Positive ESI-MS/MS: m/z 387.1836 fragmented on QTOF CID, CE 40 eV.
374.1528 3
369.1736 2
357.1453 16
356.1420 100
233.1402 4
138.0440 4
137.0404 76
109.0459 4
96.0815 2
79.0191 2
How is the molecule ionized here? [M+H]+
Mass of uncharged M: 386.1754
Determine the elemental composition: C20H23FN4O3
Fragmentation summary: 356.1420 C19H19FN3O3+, 233.1402 C12H17N4O+, 137.0404 C8H6FO+, 109.0459 C7H6F+
Determine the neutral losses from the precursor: CH5N (methylamine) to 356.1420
In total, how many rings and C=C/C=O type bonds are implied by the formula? 11
In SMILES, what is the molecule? CNC(=O)c1cc2n(n1)CC1(CCN(C(=O)c3cc(C)ccc3F)CC1)OC2
